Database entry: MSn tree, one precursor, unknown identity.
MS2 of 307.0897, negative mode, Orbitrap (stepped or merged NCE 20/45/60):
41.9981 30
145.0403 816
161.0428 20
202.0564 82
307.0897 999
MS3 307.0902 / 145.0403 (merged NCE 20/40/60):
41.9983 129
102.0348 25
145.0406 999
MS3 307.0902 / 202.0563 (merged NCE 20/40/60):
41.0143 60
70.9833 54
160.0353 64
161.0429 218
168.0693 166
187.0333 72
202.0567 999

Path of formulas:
C18H15N2OS-, minus C7H5O gives C11H10N2S-
ADDUCT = [M-H]-
FORMULA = C18H16N2OS
SMILES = c1sc(NC(=O)c2ccccc2)nc1-c1ccc(C)cc1C
NAME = INH1
